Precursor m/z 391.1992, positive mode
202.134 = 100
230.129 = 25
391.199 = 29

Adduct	[M+H]+
Formula	C20H22N8O
Smiles	O=C(Nc1cnn(-c2ncccn2)c1)C1CC2CCCCC2N1c1ncccn1
Instrument	Bruker timsTOF Pro 2
Collision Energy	20 eV
Ccs	200.7
